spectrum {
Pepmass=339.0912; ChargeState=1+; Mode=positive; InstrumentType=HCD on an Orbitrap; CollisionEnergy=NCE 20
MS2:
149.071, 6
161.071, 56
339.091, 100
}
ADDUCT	[M+H]+
FORMULA	C17H14N4O2S
FRAGMENTS	161.071 C9H9N2O+, 149.071 C8H9N2O+
SMILES	Cn1nccc1-c1ccc(CNC(=O)c2ccc3ncsc3c2)o1
